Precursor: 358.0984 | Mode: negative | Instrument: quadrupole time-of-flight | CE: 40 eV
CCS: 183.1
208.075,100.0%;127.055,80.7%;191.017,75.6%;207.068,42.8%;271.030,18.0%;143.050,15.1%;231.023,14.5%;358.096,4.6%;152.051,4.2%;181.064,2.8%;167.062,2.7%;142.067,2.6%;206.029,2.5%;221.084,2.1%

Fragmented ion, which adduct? [M-H]-
Determine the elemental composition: C16H17N5O3S
Fragment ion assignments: 271.030 C12H7N4O2S-, 191.017 C10H7O2S-, 127.055 C10H7-
Can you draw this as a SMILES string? C(=O)(Cn1cnc(NS(=O)(=O)c2ccc3ccccc3c2)n1)N(C)C
What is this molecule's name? N,N-dimethyl-2-[3-(naphthalene-2-sulfonamido)-1H-1,2,4-triazol-1-yl]acetamide
